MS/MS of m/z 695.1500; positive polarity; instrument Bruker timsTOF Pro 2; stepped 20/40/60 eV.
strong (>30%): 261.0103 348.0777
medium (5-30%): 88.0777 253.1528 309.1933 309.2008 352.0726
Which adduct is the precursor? [2M+H]+. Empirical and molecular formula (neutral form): C13H18ClN3O4S. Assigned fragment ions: 88.0777 C4H10NO+. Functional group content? amide, methoxy, aniline nitrogen, sulfonamide, benzene ring, aryl chloride. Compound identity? 2-chloro-4-{[(3-methoxyazetidin-1-yl)sulfonyl]amino}-N,N-dimethylbenzamide. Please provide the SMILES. COC1CN(S(=O)(=O)Nc2ccc(C(=O)N(C)C)c(Cl)c2)C1.
